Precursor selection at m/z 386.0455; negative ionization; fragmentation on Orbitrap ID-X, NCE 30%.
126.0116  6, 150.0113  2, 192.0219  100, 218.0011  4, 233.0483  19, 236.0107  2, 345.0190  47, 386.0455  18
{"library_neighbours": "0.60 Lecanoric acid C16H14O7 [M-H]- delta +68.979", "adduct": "[M-H]-", "candidate_formulas": "C17H11ClFN5O3 (-1.7 ppm), C12H20Cl2N3O5P (+2.6 ppm), C17H14Cl2F3N3 (+2.8 ppm), C19H15Cl2N3O2 (-3.5 ppm), C10H17Cl2FN7O2P (-3.8 ppm); 93 CHNOPSFCl formulas within 5 ppm", "formula": "C19H15Cl2N3O2", "precursor_ion": "C19H14Cl2N3O2-", "fragments": "233.0483 C12H10ClN2O-, 126.0116 C6H5ClN-", "smiles": "Cc1cc(C(=CNc2ccc(Cl)cc2)C(=O)Nc2ccc(Cl)cc2)on1", "name": "CCMI"}
